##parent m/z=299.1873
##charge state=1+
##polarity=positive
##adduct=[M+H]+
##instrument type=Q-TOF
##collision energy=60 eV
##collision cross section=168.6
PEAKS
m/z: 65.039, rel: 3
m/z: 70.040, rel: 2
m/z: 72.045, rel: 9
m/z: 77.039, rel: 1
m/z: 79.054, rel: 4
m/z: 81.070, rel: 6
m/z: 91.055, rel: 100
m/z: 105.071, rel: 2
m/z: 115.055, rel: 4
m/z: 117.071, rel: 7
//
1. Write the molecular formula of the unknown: C17H22N4O
2. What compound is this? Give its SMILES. O=C(CCn1cncn1)NCC1(c2ccccc2)CCCC1
